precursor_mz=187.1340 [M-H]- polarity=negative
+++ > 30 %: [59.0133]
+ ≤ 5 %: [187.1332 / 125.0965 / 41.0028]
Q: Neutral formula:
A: C10H20O3
Q: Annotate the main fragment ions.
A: 59.0133 C2H3O2-
Q: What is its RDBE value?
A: 1
Q: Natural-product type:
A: Fatty acids > Fatty Acids and Conjugates > Hydroxy fatty acids
Q: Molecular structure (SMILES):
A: CCCCCCCC(O)CC(=O)O
Q: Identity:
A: 3-hydroxydecanoic acid
Q: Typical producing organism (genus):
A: Apis
Q: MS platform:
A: Orbitrap ID-X
Q: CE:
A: NCE 30
